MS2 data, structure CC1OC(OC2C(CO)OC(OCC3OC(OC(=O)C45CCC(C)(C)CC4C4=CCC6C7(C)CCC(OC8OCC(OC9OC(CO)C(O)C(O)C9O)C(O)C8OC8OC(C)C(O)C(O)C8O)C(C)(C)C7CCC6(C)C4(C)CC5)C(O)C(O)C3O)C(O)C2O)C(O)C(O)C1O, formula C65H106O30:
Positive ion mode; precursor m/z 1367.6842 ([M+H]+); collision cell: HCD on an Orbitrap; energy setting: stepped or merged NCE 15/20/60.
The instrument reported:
mz,intensity,formula
309.118,999,C12H21O9+
279.108,892,C11H19O8+
293.123,875,C12H21O8+
129.054,852,C6H9O3+
85.028,771,C4H5O2+
273.097,697,C12H17O7+
147.065,632,C6H11O4+
111.044,553,C6H7O2+
